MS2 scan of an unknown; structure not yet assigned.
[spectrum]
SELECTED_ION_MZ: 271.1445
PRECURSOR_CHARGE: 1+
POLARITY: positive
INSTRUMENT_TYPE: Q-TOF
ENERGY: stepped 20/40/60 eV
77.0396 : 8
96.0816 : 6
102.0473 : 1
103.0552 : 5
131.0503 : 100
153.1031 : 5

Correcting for [M+H]+, the parent compound comes out at 271.1445 - 1.0073 = 270.1372 Da.
For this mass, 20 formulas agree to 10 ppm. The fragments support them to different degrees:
C9H18N8S -1.1 ppm, 100%
C16H18N2O2 +1.5 ppm, 100%
C11H19ClN6 +4.6 ppm, 100%
C9H15FN8O +7.2 ppm, 100%
Coverage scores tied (C16H18N2O2, C9H18N8S); formula set to C16H18N2O2 (+1.5 ppm, RDBE 9).
Assign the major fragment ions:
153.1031 C8H13N2O+, loss of C8H6O
131.0503 C9H7O+, loss of C7H12N2O
103.0552 C8H7+, loss of C8H12N2O2
96.0816 C6H10N+, loss of C10H9NO2
77.0396 C6H5+, loss of C10H14N2O2; phenyl
Portions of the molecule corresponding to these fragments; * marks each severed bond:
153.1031 *CNC(=O)C(C#N)(CC)CC
131.0503 *Cc1cccc2occc12
96.0816 *C(C#N)(CC)CC
The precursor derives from N-[(1-benzofuran-4-yl)methyl]-2-cyano-2-ethylbutanamide (C16H18N2O2), SMILES CCC(C#N)(CC)C(=O)NCc1cccc2occc12.
